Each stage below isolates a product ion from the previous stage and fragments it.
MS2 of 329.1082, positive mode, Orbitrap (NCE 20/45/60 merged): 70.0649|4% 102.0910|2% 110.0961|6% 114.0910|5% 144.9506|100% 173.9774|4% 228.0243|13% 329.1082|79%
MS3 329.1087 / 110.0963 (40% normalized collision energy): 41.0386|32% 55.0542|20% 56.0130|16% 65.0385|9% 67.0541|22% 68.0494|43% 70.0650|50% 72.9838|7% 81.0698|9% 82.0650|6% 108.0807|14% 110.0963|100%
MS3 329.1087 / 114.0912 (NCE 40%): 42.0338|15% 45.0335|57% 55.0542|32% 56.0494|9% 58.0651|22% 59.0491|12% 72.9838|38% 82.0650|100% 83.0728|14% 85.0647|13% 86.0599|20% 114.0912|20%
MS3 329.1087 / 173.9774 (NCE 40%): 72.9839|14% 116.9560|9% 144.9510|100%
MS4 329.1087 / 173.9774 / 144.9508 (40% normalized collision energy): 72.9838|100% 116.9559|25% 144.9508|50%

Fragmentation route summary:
C15H22ClN2O2S+, minus C8H10ClNO2S gives C7H12N+
C15H22ClN2O2S+, minus C9H10ClNOS gives C6H12NO+
C15H22ClN2O2S+, minus C9H17NO gives C6H5ClNOS+, minus CH3N gives C5H2ClOS+
adduct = [M+H]+
formula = C15H21ClN2O2S
smiles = COC1CCN(C2CCN(C(=O)c3ccc(Cl)s3)CC2)C1
